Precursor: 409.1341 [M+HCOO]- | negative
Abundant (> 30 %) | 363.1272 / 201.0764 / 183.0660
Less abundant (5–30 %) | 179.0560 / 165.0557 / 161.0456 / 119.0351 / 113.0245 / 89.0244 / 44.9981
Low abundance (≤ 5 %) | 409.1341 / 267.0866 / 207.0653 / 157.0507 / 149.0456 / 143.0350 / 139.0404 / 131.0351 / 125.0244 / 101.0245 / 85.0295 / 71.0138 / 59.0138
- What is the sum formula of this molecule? C15H24O10
- What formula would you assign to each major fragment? 201.0764 C9H13O5-, 183.0660 C9H11O4-, 179.0560 C6H11O6-, 165.0557 C9H9O3-, 119.0351 C4H7O4-, 113.0245 C5H5O3-, 89.0244 C3H5O3-, 44.9981 CHO2-
- Which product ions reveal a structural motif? 113.0245 = hexuronic-acid or hexose ring fragment, 59.0138 = acetate or sugar cross-ring ion
- What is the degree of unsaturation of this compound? 4
- Class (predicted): Prenol lipids / Terpene glycosides
- Contained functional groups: alcohol, glycoside
- Give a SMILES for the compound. CC1(O)CC(O)C2(O)C=COC(OC3OC(CO)C(O)C(O)C3O)C12
- What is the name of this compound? Harpagide
- Which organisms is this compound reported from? Scrophularia ningpoensis, Harpagophytum procumbens and others
- Which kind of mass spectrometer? Orbitrap ID-X
- Collision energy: NCE 20%
